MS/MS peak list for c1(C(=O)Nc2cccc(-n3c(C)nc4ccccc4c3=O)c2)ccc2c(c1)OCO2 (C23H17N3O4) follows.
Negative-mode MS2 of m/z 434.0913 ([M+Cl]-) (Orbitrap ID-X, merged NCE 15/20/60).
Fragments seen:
large, 30-100% | 398.1146 [C23H16N3O4-]
medium, 5-30% | 276.0764 / 250.0972 / 159.0557 [C9H7N2O-] / 121.0288 / 93.0339 [C6H5O-]
small, 0-5% | 370.1172 / 157.0397 / 91.0181 / 41.9979 [CNO-]
